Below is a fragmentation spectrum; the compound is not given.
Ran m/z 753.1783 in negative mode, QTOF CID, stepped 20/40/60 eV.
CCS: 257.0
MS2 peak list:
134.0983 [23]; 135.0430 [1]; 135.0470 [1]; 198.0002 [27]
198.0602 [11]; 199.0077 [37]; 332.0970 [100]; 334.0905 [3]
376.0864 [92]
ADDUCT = [2M-H]-
FORMULA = C18H19NO6S
SMILES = c12c(cc(S(=O)(=O)N(C)c3ccc(C)cc3C)cc1C(=O)O)OCCO2
NAME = 7-[(2,4-dimethylphenyl)(methyl)sulfamoyl]-2,3-dihydro-1,4-benzodioxine-5-carboxylic acid
